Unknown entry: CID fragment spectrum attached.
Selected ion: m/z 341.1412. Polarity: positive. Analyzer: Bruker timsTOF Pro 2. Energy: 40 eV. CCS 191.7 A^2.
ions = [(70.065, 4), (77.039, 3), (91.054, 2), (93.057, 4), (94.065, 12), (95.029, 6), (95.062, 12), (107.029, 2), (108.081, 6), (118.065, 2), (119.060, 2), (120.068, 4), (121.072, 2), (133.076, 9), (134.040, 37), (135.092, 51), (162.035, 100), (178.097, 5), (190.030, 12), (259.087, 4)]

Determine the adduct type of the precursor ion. [M+H]+. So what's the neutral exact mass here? 340.1336. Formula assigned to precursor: C18H18FN4O2+. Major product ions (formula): 190.030 C10H5FNO2+, 162.035 C9H5FNO+, 135.092 C8H11N2+, 134.040 C8H5FN+, 133.076 C8H9N2+, 108.081 C7H10N+, 95.029 C6H4F+, 94.065 C6H8N+. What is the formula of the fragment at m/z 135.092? C8H11N2+. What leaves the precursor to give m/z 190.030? C8H13N3. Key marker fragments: 77.039 = phenyl; 70.065 = pyrrolinium (proline/pyrrolidine immonium). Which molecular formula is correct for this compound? C18H17FN4O2. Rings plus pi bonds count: 12. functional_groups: amide; benzene ring; pyrrolidine; pyrazole; aryl fluoride. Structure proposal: Cn1cc(C2CCCN2C(=O)c2cc(-c3cccc(F)c3)no2)cn1. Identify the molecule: 3-(3-fluorophenyl)-5-[2-(1-methyl-1H-pyrazol-4-yl)pyrrolidine-1-carbonyl]-1,2-oxazole.
